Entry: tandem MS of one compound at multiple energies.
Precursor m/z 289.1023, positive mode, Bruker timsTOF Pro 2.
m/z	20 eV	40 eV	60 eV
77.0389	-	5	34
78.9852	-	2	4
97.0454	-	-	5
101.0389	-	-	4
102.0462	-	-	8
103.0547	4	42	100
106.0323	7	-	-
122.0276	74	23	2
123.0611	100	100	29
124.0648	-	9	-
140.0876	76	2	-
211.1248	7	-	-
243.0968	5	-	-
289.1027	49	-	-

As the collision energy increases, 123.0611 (C8H8F+) gives way to 103.0547 (C8H7+) as the dominant ion.
Adduct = [M+H]+
Fragments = 140.0876 C8H11FN+; 123.0611 C8H8F+; 122.0276 C3H8NO2S+; 103.0547 C8H7+; 77.0389 C6H5+
Formula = C12H17FN2O3S
Smiles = CC(NS(C)(=O)=O)C(=O)NCCc1ccc(F)cc1
